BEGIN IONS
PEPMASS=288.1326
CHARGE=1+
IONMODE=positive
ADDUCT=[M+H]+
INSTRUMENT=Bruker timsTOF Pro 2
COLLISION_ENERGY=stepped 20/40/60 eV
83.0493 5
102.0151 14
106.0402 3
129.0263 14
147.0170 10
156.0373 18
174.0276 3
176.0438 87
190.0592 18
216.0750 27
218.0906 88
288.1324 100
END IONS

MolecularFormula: C13H16F3N3O
Identify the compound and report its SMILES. FC(F)(F)c1ccnc(N(CC2CCOC2)C2CC2)n1
